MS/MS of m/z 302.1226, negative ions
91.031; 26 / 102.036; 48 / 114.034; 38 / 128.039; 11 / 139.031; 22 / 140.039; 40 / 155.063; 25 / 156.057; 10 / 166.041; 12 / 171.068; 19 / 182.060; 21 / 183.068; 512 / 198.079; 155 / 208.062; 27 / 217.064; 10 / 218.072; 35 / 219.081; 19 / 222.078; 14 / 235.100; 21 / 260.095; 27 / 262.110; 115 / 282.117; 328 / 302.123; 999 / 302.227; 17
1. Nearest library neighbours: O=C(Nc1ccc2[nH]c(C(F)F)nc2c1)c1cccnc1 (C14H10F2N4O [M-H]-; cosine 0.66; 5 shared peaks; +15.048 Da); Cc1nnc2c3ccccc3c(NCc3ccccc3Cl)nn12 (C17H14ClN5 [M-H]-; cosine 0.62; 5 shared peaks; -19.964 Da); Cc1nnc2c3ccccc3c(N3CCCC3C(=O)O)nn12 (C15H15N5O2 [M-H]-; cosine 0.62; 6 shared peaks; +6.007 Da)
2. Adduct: [M-H]-
3. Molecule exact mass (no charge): 303.1296
4. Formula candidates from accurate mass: C15H15F2N5 (+1.1 ppm), C8H23FN5O2PS (+1.5 ppm), C8H20F2N5O3P (+8.9 ppm); 32 CHNOPSFCl formulas within 10 ppm
5. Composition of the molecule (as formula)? C15H15F2N5
6. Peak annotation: 282.117 C15H13FN5-, 262.110 C15H12N5-, 198.079 C10H8N5-, 183.068 C10H7N4-
7. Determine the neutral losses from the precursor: FH (hydrogen fluoride) to 282.117
8. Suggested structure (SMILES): Cc1nnc2c3ccccc3c(NC3CCC(F)(F)C3)nn12
9. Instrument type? Bruker timsTOF Pro 2
10. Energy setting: 20/40/60 eV combined
11. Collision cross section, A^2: 168.1
